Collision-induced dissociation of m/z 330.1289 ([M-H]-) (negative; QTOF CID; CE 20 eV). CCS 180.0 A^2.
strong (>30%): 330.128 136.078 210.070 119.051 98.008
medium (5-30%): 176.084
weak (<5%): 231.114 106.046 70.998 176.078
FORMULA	C17H21N3O2S
SMILES	Cc1csc(C(NC(=O)NCCc2ccc(O)cc2)C2CC2)n1
